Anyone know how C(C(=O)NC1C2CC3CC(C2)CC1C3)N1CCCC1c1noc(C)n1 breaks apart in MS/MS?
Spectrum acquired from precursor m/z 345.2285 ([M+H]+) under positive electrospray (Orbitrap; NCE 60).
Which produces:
Ion m/z = 70.065,79.054,82.065,93.069,107.085,135.116,166.097,261.196
RA = 12,9,21,11,13,100,6,9
ion = C4H8N+,C6H7+,C5H8N+,C7H9+,C8H11+,C10H15+,C8H12N3O+,C16H25N2O+
